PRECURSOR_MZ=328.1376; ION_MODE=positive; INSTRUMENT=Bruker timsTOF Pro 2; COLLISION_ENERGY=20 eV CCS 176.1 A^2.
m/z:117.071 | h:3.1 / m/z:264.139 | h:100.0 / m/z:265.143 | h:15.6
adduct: [M+H]+
neutral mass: 327.1293
formula: C19H21NO2S
precursor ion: C19H22NO2S+
fragments: 264.139 C18H18NO+; 117.071 C9H9+
smiles: Cc1c(CS(C)=O)cccc1NC(=O)C1(c2ccccc2)CC1
